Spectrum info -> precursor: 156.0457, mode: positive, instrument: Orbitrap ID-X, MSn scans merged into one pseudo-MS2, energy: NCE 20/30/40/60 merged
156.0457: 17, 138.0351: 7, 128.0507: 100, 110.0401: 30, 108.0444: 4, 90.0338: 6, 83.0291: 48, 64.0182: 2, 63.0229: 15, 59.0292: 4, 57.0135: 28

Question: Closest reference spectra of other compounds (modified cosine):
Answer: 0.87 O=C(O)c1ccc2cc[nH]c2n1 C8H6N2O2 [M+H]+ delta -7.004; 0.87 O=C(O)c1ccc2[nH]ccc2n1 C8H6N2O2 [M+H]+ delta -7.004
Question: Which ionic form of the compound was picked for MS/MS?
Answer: [M+H]+
Question: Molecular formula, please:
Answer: C7H6FNO2
Question: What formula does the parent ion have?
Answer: C7H7FNO2+
Question: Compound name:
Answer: 2-(5-FLUOROPYRIDIN-2-YL)ACETIC ACID
Question: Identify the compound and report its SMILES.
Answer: O=C(O)Cc1ccc(F)cn1
